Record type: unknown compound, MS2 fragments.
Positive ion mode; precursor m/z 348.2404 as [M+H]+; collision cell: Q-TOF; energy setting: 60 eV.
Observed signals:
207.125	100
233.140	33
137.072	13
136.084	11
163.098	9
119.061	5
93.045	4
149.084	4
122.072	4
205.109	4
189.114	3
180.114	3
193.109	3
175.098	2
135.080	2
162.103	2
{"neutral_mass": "347.2321", "formula": "C18H29N5O2", "groups": "tertiary amine, aniline nitrogen, piperazine, morpholine, pyrimidine", "smiles": "c1nc(N2CCOCC2)cc(N2CCN(CCC3CCCO3)CC2)n1"}
